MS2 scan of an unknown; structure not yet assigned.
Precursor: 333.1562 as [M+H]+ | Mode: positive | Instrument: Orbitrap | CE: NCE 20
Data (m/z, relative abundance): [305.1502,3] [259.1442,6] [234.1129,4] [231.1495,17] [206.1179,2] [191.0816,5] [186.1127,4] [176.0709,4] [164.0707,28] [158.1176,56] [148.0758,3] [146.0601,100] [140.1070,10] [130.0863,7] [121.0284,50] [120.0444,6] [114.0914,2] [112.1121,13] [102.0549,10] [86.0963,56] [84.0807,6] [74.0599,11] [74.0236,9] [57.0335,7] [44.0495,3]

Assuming [M+H]+, subtracting the adduct gives 333.1562 - 1.0073 = 332.1489 Da for the neutral.
25 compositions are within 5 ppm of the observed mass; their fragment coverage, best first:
C16H20N4O4 +1.4 ppm, 100%
C10H21N8O3P +4.5 ppm, 99%
C11H21ClN8O2 +4.0 ppm, 73%
C13H21FN4O5 -2.0 ppm, 68%
C14H25N2O5P -3.6 ppm, 67%
Candidate C16H20N4O4 preferred (+1.4 ppm, RDBE 9); candidates such as C10H21N8O3P achieve the same coverage only with more heteroatom kinds.
Key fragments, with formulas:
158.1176 C8H16NO2+, loss of C8H5N3O2
140.1070 C8H14NO+, loss of C8H7N3O3
130.0863 C6H12NO2+, loss of C10H9N3O2
121.0284 C7H5O2+, loss of C9H16N4O2
112.1121 C7H14N+, loss of C9H7N3O4
102.0549 C4H8NO2+, loss of C12H13N3O2
86.0963 C5H12N+, loss of C11H9N3O4; leucine/isoleucine immonium
74.0599 C3H8NO+, loss of C13H13N3O3
74.0236 C2H4NO2+, loss of C14H17N3O2
Proposed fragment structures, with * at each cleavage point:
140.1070 *C(CC(C)C)NC(=O)C(*)C
130.0863 *NC(CC(C)C)C(=O)O
86.0963 *NC(*)CC(C)C
74.0599 *NC(=O)C(*)C
The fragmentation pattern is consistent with c1cccc2nnn(C(C)C(=O)NC(CC(C)C)C(=O)O)c(=O)c12, formula C16H20N4O4.
